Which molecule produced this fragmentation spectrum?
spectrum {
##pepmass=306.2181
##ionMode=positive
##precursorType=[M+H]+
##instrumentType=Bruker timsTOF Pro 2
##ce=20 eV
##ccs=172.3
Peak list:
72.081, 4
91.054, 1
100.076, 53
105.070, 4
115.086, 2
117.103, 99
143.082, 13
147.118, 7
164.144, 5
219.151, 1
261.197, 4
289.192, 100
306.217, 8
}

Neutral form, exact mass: 305.2103
What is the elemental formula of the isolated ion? C17H28N3O2+
What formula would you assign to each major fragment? 289.192 C17H25N2O2+, 147.118 C11H15+, 143.082 C6H11N2O2+, 117.103 C5H13N2O+, 100.076 C5H10NO+
Composition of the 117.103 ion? C5H13N2O+
Identify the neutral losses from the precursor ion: H3N (ammonia) to 289.192
Identify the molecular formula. C17H27N3O2
Double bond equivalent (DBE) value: 6
Which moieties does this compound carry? amide; urea; benzene ring
Identify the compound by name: 2,2-dimethyl-3-{[(3-methyl-3-phenylbutan-2-yl)carbamoyl]amino}propanamide
SMILES: CC(NC(=O)NCC(C)(C)C(N)=O)C(C)(C)c1ccccc1
